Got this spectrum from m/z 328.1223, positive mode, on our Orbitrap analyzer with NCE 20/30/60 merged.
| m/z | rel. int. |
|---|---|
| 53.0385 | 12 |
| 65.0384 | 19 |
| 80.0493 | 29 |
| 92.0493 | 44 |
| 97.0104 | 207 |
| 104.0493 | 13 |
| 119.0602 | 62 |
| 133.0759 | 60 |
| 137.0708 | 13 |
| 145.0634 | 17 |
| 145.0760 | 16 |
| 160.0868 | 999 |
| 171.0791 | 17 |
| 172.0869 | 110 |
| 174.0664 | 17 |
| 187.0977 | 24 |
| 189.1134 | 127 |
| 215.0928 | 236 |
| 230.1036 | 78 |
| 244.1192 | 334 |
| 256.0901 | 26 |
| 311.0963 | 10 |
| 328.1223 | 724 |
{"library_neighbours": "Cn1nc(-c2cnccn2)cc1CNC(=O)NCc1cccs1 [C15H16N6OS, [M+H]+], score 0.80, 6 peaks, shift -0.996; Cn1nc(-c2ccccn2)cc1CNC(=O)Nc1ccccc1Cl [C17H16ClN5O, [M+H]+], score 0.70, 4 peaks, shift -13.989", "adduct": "[M+H]+", "formula": "C16H17N5OS", "precursor_ion": "C16H18N5OS+", "fragments": "244.1192 C12H14N5O+; 230.1036 C11H12N5O+; 215.0928 C11H11N4O+; 189.1134 C10H13N4+; 172.0869 C10H10N3+; 160.0868 C9H10N3+; 97.0104 C5H5S+", "smiles": "Cc1cc2ncc3c(n2n1)CCN(C(=O)NCc1cccs1)C3"}
